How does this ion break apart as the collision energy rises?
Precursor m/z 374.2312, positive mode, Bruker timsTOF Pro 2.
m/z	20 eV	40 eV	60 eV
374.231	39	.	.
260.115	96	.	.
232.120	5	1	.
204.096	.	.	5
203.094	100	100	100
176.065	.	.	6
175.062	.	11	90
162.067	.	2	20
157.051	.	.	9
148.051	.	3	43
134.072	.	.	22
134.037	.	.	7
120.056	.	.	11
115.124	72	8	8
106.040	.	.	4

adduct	[M+H]+
fragments	260.115 C12H14N5O2+, 203.094 C10H11N4O+, 175.062 C8H7N4O+, 162.067 C8H8N3O+, 148.051 C7H6N3O+, 134.072 C7H8N3+, 120.056 C6H6N3+, 115.124 C6H15N2+
formula	C18H27N7O2
smiles	CCN1CCN(C(=O)CNC(=O)c2cn(C)nc2-c2cnn(CC)c2)CC1
